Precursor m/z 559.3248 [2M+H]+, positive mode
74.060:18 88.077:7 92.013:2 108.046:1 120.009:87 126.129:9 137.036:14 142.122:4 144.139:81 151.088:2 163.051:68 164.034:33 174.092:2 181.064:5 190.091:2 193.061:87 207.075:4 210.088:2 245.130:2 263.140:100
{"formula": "C14H21N3O3", "fragments": "263.140 C14H19N2O3+; 193.061 C9H9N2O3+; 164.034 C8H6NO3+; 163.051 C8H7N2O2+; 144.139 C8H18NO+; 137.036 C6H5N2O2+; 120.009 C6H2NO2+; 74.060 C3H8NO+", "groups": "amide, morpholine", "smiles": "C1(C(C)(C)C)CN(C(=O)c2ccc(C(N)=O)[nH]2)CCO1", "instrument": "Bruker timsTOF Pro 2", "collision_energy": "60 eV", "ccs": "239.4"}
